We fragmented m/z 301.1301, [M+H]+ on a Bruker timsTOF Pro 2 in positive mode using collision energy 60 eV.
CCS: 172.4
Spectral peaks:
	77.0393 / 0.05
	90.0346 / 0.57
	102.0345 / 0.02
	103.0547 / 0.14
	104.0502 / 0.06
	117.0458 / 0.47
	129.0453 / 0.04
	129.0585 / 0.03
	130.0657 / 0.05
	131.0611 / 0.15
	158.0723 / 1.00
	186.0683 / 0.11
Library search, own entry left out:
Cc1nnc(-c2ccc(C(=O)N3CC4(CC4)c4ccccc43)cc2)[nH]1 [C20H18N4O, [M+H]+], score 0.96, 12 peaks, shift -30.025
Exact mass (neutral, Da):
300.1222
Formula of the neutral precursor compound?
C15H16N4O3
To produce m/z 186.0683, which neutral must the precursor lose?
C5H9NO2
Notable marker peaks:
77.0393 = phenyl
Structural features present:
carboxylic acid; amide; benzene ring; pyrrolidine
Annotation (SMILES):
Cc1nnc(-c2ccc(C(=O)N3CCC(C(=O)O)C3)cc2)[nH]1
